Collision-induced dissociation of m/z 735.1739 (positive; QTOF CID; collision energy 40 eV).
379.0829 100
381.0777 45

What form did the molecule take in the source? [2M+Na]+
Give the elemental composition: C19H17ClN2O3
Determine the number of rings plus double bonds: 12
